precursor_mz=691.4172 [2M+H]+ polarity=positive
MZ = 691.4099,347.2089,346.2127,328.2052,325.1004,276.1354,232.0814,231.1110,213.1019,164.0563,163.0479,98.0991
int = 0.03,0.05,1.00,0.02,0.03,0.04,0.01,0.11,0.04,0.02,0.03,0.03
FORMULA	C19H27N3O3
PRECURSOR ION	C38H55N6O6+
GROUPS	amide; alcohol; benzene ring; imidazole
SMILES	CN(CC1CC(O)C1)C(=O)c1cccc2[nH]c(=O)n(CC(C)(C)C)c12
INSTRUMENT	Bruker timsTOF Pro 2
COLLISION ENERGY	20/40/60 eV combined
CCS	241.9
